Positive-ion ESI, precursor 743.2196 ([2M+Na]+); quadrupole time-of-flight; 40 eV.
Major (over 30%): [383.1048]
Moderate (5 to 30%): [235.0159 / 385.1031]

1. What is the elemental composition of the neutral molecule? C18H20N2O4S
2. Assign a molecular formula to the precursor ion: C36H40N4NaO8S2+
3. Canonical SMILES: O=S(=O)(Cc1noc2ccccc12)NC(C)c1cccc(OCC)c1
4. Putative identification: 1-(1,2-benzoxazol-3-yl)-N-[1-(3-ethoxyphenyl)ethyl]methanesulfonamide
